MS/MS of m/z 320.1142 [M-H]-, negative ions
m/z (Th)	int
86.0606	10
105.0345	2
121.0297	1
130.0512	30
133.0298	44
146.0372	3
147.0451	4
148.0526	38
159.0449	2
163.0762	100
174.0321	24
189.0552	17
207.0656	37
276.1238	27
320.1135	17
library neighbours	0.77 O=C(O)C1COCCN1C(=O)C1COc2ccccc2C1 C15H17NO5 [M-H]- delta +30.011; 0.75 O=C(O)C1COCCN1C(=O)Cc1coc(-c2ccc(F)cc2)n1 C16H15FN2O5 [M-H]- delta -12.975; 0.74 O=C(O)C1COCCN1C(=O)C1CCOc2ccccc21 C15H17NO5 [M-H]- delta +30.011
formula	C16H19NO6
fragments	163.0762 C10H11O2-, 148.0526 C9H8O2-, 133.0298 C8H5O2-
smiles	COc1ccc2c(c1)OCC(C(=O)N1CCOCC1C(=O)O)C2
instrument	Bruker timsTOF Pro 2
collision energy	20/40/60 eV combined
ccs	180.7
